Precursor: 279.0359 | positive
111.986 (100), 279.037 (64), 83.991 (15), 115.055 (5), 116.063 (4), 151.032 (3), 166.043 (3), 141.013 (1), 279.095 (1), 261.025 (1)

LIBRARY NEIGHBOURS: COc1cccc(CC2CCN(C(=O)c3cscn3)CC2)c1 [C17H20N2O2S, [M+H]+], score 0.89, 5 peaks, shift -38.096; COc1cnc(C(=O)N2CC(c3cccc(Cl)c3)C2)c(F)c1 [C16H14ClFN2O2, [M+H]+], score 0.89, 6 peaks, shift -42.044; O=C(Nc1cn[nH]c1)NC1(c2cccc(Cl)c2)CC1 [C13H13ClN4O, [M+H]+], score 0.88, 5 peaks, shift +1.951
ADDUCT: [M+H]+
FORMULA: C13H11ClN2OS
FRAGMENTS: 116.063 C9H8+, 115.055 C9H7+, 111.986 C4H2NOS+, 83.991 C3H2NS+
SMILES: C1CN(C(=O)c2cscn2)Cc2cc(Cl)ccc21
NAME: 7-chloro-2-(1,3-thiazole-4-carbonyl)-1,2,3,4-tetrahydroisoquinoline
INSTRUMENT: Bruker timsTOF Pro 2
COLLISION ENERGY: stepped 20/40/60 eV
CCS: 159.1
